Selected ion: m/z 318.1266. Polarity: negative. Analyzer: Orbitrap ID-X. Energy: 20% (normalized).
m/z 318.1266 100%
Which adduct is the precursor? [M-H]-
Possible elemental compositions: C18H22ClNO2 (-0.1 ppm), C8H20ClF2N7O2 (+1.2 ppm), C13H19F2N3O4 (-1.5 ppm), C14H23FNO4P (-3.1 ppm), C15H23ClFNO3 (-3.7 ppm); 21 CHNOPSFCl formulas within 5 ppm
Which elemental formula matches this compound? C18H22ClNO2
